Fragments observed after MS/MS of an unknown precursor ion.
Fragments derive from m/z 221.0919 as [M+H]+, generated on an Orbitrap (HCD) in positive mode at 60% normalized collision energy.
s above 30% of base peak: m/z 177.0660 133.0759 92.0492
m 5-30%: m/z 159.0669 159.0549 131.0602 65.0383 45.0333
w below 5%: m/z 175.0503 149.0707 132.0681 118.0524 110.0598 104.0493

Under [M+H]+, neutral M equals 221.0919 - 1.0073 = 220.0846 Da.
Accurate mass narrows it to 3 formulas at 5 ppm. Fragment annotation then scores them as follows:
C9H14F2N2S +0.2 ppm, 36%
C11H12N2O3 -0.8 ppm, 98%
C6H13ClN6O +3.1 ppm, 34%
Discriminating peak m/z 177.0660: C11H12N2O3 explains as C9H9N2O2+; C9H14F2N2S has no candidate.
On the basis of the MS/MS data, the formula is C11H12N2O3 (-0.8 ppm; 7 rings and double bonds).
Here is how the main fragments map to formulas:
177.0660 C9H9N2O2+, loss of C2H4O
159.0549 C9H7N2O+, loss of C2H6O2
133.0759 C8H9N2+, loss of C3H4O3
131.0602 C8H7N2+, loss of C3H6O3
45.0333 C2H5O+, loss of C9H8N2O2
Which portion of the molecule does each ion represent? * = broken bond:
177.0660 *n1c(C)nc2cc(C(=O)O)ccc21
133.0759 *c1ccc2c(c1)nc(C)n2*
131.0602 *c1ccc2c(c1)nc(C)n2*
Note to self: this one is Cc1nc2cc(C(=O)O)ccc2n1CCO, C11H12N2O3.
